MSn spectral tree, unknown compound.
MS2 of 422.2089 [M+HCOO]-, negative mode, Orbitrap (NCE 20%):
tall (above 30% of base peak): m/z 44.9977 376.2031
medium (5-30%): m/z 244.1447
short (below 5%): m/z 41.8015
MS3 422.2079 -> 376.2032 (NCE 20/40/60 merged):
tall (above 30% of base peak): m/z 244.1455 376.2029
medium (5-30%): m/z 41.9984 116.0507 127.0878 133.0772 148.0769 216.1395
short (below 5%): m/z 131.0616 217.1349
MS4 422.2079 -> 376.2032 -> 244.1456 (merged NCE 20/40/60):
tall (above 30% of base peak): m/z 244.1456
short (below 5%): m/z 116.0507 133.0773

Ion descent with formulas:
C24H28N3O4- -(CH2O2)-> C23H26N3O2- -(C9H8O)-> C14H18N3O-
Write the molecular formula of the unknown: C23H27N3O2. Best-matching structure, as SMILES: O=C(NC1CC1c1cccnc1)C1CCN(C(=O)CCc2ccccc2)CC1.
